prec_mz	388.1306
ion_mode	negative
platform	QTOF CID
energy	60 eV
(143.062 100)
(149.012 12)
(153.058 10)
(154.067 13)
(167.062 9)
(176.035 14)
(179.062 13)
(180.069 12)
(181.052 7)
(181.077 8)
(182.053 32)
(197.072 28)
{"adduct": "[M-H]-", "neutral_mass": "389.1376", "formula": "C22H19N3O4", "fragments": "197.072 C12H9N2O-; 179.062 C12H7N2-; 176.035 C9H6NO3-; 154.067 C11H8N-; 143.062 C9H7N2-", "smiles": "c1cnc2cccc(NC(=O)C3CC(=O)N(c4ccc5c(c4)OCCO5)C3)c2c1"}
